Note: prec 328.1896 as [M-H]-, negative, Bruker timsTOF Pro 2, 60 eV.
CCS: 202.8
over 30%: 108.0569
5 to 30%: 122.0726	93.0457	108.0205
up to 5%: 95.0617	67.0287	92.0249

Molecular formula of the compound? C16H23N7O. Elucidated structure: Cc1nccc(N2CCN(C(=O)Nc3cnn(C(C)C)c3)CC2)n1.
